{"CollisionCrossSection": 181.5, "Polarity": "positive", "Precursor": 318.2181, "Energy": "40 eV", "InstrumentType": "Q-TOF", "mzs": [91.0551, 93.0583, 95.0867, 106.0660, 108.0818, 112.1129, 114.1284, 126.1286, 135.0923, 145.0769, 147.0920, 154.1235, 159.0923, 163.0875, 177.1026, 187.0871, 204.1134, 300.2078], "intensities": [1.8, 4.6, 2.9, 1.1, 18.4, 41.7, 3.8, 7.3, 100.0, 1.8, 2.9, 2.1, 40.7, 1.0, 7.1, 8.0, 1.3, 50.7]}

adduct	[M+H]+
neutral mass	317.2103
precursor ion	C18H28N3O2+
formula	C18H27N3O2
rdbe	7
smiles	CC(=O)Nc1ccc(C)cc1NCC(=O)N1C(C)CCCC1C
